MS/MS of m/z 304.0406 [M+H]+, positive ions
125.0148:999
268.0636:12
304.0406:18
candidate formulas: C15H11Cl2N3 (+1.1 ppm), C13H10ClN5S (-4.0 ppm), C13H15ClFNS2 (+4.9 ppm); 33 CHNOPSFCl formulas within 5 ppm
formula: C15H11Cl2N3
fragments: 125.0148 C7H6Cl+
diagnostic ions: 125.0148 = chlorobenzyl
smiles: Clc1ccc(CNc2ncnc3ccc(Cl)cc23)cc1
instrument: Orbitrap ID-X
collision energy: NCE 45%
